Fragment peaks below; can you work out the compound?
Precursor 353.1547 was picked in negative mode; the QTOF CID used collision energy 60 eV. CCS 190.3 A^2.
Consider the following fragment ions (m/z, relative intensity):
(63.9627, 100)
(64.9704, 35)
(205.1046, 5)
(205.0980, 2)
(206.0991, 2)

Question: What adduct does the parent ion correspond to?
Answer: [M-H]-
Question: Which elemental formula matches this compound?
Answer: C17H26N2O4S
Question: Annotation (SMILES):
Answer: C(C(C)C)N1CCN(S(=O)(=O)c2cc(C(=O)O)ccc2CC)CC1
